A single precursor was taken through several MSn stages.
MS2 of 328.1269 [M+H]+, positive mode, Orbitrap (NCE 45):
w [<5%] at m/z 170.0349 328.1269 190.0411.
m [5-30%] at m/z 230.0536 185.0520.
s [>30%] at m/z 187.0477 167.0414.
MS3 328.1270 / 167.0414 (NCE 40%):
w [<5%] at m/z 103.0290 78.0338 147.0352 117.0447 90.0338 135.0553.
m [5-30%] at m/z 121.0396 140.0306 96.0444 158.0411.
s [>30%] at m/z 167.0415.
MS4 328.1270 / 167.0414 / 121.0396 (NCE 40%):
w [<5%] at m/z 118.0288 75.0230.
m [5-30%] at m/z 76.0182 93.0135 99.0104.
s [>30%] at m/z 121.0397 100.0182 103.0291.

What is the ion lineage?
C15H17F3N3O2+, minus C7H12FNO2 gives C8H5F2N2+
Formula: C15H16F3N3O2
Smiles: O=C(NC1CCC(O)CC1)c1c(C(F)(F)F)nc2ccccn12
